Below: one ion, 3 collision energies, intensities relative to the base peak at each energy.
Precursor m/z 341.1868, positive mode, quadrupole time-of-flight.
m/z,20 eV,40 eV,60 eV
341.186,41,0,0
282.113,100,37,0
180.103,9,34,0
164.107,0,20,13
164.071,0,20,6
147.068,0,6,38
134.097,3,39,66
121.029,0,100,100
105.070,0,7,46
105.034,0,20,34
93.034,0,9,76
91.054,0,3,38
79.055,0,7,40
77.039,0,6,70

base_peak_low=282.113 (C17H16NO3+); base_peak_high=121.029 (C7H5O2+)
- Adduct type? [M+H]+
- What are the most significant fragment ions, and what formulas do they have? 282.113 C17H16NO3+; 180.103 C10H14NO2+; 164.107 C10H14NO+; 164.071 C9H10NO2+; 147.068 C9H9NO+; 134.097 C9H12N+; 121.029 C7H5O2+; 105.070 C8H9+
- Give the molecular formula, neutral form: C20H24N2O3
- Candidate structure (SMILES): CCN(C)C(=O)c1cccc(OCC(=O)Nc2cc(C)cc(C)c2)c1
- Identity: 3-{[(3,5-dimethylphenyl)carbamoyl]methoxy}-N-ethyl-N-methylbenzamide
